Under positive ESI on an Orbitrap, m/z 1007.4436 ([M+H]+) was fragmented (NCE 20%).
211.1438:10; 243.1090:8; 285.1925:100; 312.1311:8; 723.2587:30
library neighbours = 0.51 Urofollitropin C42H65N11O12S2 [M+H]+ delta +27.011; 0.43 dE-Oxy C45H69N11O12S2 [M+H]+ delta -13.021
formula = C43H66N12O12S2
fragments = 723.2587 C30H43N8O9S2+
name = oxystin
smiles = CCC(C)C1NC(=O)C(Cc2ccc(O)cc2)NC(=O)C(N)CSSCC(C(=O)N2CCCC2C(=O)NC(CC(C)C)C(=O)NCC(N)=O)NC(=O)C(CC(N)=O)NC(=O)C(CCC(N)=O)NC1=O
